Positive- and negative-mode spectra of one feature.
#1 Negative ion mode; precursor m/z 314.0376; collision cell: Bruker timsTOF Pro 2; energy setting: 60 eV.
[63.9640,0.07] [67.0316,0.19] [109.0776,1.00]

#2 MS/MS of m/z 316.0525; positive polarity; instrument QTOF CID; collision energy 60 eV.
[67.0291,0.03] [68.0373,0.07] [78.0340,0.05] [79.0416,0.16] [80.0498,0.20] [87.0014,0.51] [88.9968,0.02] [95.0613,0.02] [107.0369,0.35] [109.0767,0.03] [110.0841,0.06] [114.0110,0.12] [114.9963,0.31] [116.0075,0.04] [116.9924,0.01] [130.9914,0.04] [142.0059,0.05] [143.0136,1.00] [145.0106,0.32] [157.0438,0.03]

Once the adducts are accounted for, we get 315.0449 from 314.0376 as [M-H]-, 315.0452 from 316.0525 as [M+H]+.
FORMULA	C12H14ClN3O3S
FRAGMENTS	from the [M+H]+ precursor, 114.9963 C3H3N2OS+; 114.0110 C5H5ClN+; 87.0014 C2H3N2S+; 80.0498 C5H6N+; 79.0416 C5H5N+
SMILES	CC(C)n1cnc(S(=O)(=O)Nc2c(O)cccc2Cl)c1
